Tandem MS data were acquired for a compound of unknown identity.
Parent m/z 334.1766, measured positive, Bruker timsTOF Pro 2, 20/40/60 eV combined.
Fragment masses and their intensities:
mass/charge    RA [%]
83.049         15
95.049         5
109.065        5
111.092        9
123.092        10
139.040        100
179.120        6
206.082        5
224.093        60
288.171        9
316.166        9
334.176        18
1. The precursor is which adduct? [M+H]+
2. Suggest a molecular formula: C17H23N3O4
3. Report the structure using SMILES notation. Cc1cc(CO)oc1C(=O)NC1CCOC1c1c(C)nn(C)c1C
